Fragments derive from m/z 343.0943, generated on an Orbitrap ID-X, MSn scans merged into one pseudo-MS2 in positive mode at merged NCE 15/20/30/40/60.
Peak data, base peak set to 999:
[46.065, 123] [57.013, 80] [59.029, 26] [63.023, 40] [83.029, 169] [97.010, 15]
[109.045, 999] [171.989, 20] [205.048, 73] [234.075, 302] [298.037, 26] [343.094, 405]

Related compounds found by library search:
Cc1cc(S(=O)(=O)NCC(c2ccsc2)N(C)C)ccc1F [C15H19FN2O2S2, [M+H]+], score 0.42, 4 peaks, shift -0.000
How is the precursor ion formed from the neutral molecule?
[M+H]+
What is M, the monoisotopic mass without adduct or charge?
342.0872
What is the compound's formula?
C15H19FN2O2S2
Identify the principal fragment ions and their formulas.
109.045 C7H6F+, 46.065 C2H8N+
Going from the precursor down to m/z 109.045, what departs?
C8H14N2O2S2
Are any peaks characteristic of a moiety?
109.045 = fluorobenzyl
Compound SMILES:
CN(C)C(CNS(=O)(=O)Cc1ccc(F)cc1)c1ccsc1
